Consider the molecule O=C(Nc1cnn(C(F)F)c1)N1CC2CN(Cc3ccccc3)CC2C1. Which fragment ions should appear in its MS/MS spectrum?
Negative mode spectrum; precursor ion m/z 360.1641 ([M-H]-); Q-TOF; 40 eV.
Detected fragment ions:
(293.142 | 100) [C17H17N4O-]
(138.011 | 65) [C5HFN3O-]
(90.011 | 17)
(65.999 | 8) [C3NO-]
(340.156 | 8) [C18H19FN5O-]
(131.006 | 8)
(111.000 | 7)
(92.025 | 6) [C4H2N3-]
(201.077 | 5) [C10H9N4O-]
(248.093 | 3)
(158.017 | 2) [C5H2F2N3O-]
Collision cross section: 189.8
